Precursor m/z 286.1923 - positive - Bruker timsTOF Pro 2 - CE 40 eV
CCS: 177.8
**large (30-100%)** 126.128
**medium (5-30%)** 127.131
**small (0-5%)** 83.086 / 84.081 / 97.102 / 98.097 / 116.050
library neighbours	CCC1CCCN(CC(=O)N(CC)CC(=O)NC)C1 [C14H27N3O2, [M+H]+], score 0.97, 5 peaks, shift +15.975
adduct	[M+H]+
neutral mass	285.1841
formula	C17H23N3O
fragments	126.128 C8H16N+, 116.050 C8H6N+, 98.097 C6H12N+, 83.086 C6H11+
smiles	C(NC(=O)CN1CC(C)CCC1C)c1ccc(C#N)cc1
